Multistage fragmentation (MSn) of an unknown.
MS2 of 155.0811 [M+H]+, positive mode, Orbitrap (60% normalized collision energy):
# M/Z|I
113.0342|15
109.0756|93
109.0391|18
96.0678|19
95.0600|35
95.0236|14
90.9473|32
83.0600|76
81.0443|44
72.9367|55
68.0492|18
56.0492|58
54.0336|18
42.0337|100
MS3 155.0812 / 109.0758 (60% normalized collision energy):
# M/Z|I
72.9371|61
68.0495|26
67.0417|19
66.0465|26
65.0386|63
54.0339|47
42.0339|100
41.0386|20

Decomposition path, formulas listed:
C7H11N2O2+, minus CH2O2 gives C6H9N2+
1. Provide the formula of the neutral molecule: C7H10N2O2
2. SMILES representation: CC(C)n1ccnc1C(=O)O
